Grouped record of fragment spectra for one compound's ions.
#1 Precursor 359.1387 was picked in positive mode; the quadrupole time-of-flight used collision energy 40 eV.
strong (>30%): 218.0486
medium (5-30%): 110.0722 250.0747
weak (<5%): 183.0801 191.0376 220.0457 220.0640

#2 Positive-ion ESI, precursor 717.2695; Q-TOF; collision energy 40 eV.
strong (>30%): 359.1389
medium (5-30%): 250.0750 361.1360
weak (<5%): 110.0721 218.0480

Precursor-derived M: 358.1314 from 359.1387 as [M+H]+; 358.1311 from 717.2695 as [2M+H]+.
What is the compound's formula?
C17H19ClN6O
Assign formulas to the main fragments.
from the [2M+H]+ precursor, 359.1389 C17H20ClN6O+; 250.0750 C12H13ClN3O+; 110.0721 C5H8N3+
Elucidated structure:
COC1CC(c2nnc3n2CCC3)N(c2ncc(Cl)c(C)c2C#N)C1
